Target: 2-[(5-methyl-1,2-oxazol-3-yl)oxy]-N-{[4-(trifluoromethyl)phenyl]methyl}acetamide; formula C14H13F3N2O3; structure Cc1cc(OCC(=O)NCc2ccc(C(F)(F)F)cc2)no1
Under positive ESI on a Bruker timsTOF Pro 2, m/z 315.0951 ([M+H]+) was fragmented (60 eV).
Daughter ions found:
No. & Peak m/z & RA & annotation \\
1 & 83.0296 & 3 &  \\
2 & 99.0233 & 3 &  \\
3 & 109.0453 & 80 & C7H6F+ \\
4 & 119.0297 & 11 & C8H4F+ \\
5 & 127.0360 & 5 &  \\
6 & 139.0359 & 9 & C8H5F2+ \\
7 & 145.0267 & 3 & C7H4F3+ \\
8 & 147.0361 & 3 &  \\
9 & 159.0419 & 100 & C8H6F3+ \\
CCS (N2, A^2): 170.5
